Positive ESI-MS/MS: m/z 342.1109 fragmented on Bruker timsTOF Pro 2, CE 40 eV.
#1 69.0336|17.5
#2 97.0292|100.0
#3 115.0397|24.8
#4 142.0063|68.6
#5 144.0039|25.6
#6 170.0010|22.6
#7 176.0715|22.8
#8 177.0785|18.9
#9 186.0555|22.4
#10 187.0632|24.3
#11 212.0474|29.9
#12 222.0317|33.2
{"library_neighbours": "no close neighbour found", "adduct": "[M+H]+", "neutral_mass": "341.1030", "formula": "C16H20ClNO5", "precursor_ion": "C16H21ClNO5+", "fragments": "222.0317 C11H9ClNO2+; 212.0474 C10H11ClNO2+; 187.0632 C11H9NO2+; 176.0715 C10H10NO2+; 170.0010 C7H5ClNO2+; 142.0063 C6H5ClNO+; 115.0397 C5H7O3+; 97.0292 C5H5O2+", "smiles": "CC(C)COc1ccc(NC(=O)C2(C(=O)O)CCCO2)cc1Cl"}
